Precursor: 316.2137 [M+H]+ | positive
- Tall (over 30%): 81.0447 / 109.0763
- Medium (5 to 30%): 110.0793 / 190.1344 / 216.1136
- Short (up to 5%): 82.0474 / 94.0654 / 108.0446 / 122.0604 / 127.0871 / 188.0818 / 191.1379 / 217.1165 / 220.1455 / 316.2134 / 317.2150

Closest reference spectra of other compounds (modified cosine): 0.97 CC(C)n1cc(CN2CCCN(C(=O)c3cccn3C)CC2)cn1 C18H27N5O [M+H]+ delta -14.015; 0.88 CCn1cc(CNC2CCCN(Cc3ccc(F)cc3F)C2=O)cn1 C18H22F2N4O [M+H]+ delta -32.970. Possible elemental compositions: C17H25N5O (+1.6 ppm), C17H33NS2 (+3.1 ppm), C16H29NO5 (+5.9 ppm); 10 CHNOPSFCl formulas within 10 ppm. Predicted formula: C17H25N5O. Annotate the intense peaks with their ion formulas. 216.1136 C12H14N3O+, 190.1344 C11H16N3+, 109.0763 C6H9N2+, 81.0447 C4H5N2+. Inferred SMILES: CCn1cc(CN2CCCN(C(=O)c3cccn3C)CC2)cn1. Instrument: Bruker timsTOF Pro 2. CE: 20/40/60 eV combined. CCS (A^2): 174.8.
